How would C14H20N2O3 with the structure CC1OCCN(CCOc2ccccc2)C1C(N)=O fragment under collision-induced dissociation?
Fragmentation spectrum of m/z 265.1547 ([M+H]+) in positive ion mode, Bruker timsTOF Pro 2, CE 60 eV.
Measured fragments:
{77.039, 1.000}
{91.055, 0.441}
{84.045, 0.434}
{99.069, 0.300}
{98.061, 0.274}
{103.055, 0.168}
{82.065, 0.103}
{68.050, 0.098}
{93.070, 0.096}
{112.076, 0.073}
{121.066, 0.073}
{126.092, 0.056}
{84.081, 0.051}
{80.050, 0.031}
{96.082, 0.028}
{69.058, 0.027}
{98.097, 0.026}
